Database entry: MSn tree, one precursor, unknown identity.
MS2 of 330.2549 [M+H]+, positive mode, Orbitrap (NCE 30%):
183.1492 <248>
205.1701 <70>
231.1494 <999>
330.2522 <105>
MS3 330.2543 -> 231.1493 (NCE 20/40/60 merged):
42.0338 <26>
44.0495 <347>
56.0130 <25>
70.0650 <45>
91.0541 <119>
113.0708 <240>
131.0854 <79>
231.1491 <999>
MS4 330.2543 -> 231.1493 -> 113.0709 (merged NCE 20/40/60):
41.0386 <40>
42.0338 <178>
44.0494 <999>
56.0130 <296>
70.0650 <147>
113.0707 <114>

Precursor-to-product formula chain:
C20H32N3O+ -(C6H13N)-> C14H19N2O+ -(C9H10)-> C5H9N2O+
Molecular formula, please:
C20H31N3O
Can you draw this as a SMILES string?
O=C(NCCCN1CCC(c2ccccc2)C1)NC1CCCCC1
